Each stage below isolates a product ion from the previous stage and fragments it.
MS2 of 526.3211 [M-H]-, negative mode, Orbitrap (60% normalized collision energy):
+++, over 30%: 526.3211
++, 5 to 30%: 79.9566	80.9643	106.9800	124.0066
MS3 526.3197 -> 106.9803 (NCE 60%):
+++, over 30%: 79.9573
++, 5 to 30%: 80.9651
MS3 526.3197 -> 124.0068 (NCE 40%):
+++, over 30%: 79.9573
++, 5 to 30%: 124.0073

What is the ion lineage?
C28H48NO6S- -(C26H45NO3)-> C2H3O3S-
C28H48NO6S- -(C26H42O3)-> C2H6NO3S-
formula: C28H49NO6S
smiles: CCC1C(O)C2C3CCC(C(C)CCC(=O)NCCS(=O)(=O)O)C3(C)CCC2C2(C)CCC(O)CC12
name: Tauro-Obeticholic acid
